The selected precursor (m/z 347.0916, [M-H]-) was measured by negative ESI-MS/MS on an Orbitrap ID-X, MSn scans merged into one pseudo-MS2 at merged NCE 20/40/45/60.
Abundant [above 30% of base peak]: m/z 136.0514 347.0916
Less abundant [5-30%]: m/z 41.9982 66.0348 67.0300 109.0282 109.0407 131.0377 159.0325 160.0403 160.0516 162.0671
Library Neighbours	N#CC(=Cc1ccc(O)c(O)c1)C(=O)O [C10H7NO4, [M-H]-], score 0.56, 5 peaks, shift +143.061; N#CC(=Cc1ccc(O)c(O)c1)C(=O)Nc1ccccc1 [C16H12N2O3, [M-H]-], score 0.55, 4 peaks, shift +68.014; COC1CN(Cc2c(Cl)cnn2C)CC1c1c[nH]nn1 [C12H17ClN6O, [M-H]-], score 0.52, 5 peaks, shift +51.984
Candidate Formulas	C16H17ClN4O3 (-0.1 ppm), C10H18ClN8O2P (+2.8 ppm), C10H21FN2O8S (-4.0 ppm), C14H16N6O3S (-4.5 ppm); 53 CHNOPSFCl formulas within 5 ppm
Formula	C16H17ClN4O3
Smiles	COc1cc(N2CCN(C(=O)c3cc(O)ccc3Cl)CC2)ncn1
